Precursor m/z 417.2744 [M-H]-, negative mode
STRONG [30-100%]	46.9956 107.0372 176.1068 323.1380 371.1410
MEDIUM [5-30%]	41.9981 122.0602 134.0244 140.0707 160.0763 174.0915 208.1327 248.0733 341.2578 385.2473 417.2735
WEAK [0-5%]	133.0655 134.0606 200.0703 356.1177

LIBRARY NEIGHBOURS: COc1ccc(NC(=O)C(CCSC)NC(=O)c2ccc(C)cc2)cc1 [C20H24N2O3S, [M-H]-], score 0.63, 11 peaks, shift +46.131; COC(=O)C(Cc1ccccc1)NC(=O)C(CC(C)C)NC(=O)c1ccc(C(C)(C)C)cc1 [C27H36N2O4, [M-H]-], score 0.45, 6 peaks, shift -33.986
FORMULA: C24H38N2O4
PRECURSOR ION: C24H37N2O4-
SMILES: COC(=O)C(CC(C)C)NC(=O)C(CC(C)C)NC(=O)c1ccc(C(C)(C)C)cc1
INSTRUMENT: Orbitrap ID-X
COLLISION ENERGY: stepped or merged NCE 20/30/60
